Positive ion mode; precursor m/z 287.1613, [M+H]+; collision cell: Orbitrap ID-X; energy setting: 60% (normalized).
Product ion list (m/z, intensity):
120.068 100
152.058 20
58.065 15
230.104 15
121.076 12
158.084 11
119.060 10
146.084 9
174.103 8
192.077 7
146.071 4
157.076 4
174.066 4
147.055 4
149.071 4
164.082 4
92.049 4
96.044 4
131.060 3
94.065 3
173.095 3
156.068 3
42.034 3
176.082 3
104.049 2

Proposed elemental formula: C14H18N6O. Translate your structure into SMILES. n1ccc(C(=O)Nc2cn[nH]c2)cc1N1CCN(C)CC1.
